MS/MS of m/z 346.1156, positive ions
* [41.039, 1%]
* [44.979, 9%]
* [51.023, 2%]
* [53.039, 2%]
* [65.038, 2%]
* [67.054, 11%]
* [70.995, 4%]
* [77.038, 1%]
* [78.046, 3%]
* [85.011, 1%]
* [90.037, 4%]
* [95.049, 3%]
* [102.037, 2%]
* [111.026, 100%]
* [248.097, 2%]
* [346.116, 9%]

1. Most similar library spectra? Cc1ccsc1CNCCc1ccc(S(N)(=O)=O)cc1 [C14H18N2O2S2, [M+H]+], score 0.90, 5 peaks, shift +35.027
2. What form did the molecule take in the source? [M+H]+
3. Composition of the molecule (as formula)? C16H19N5S2
4. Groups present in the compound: secondary amine, thioether, benzene ring, thiophene
5. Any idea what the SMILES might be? Cc1ccsc1CNCCCSc1nnnn1-c1ccccc1
6. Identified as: N-[(3-methylthiophen-2-yl)methyl]-3-[(1-phenyl-1H-tetrazol-5-yl)sulfanyl]propan-1-amine
7. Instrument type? Orbitrap ID-X, MSn scans merged into one pseudo-MS2
8. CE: NCE 15/20/40/60 merged
